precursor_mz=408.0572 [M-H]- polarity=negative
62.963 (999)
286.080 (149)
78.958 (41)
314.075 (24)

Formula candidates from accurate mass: C17H6F3N9O (-0.6 ppm), C14H15F3N3O6P (-1.4 ppm), C20H13FN3O4P (+4.2 ppm), C12H16ClF4N3O6 (-4.6 ppm); 108 CHNOPSFCl formulas within 5 ppm. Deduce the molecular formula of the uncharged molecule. C14H15F3N3O6P. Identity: Fanapanel. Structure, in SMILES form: O=c1[nH]c2cc(C(F)(F)F)c(N3CCOCC3)cc2n(CP(=O)(O)O)c1=O. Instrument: Orbitrap ID-X. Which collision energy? NCE 60%.
